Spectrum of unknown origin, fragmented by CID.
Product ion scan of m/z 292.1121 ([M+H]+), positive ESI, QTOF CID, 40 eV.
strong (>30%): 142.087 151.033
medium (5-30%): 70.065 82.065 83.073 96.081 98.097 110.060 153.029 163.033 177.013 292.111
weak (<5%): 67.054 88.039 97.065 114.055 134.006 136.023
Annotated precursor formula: C14H18N3O2S+
Annotate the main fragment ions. 163.033 C8H7N2S+, 151.033 C7H7N2S+, 142.087 C7H12NO2+, 82.065 C5H8N+, 70.065 C4H8N+
Write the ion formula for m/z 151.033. C7H7N2S+
Give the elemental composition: C14H17N3O2S
Degrees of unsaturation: 8
Write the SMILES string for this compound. COC(=O)N1CCC(Nc2ccnc3ccsc23)CC1
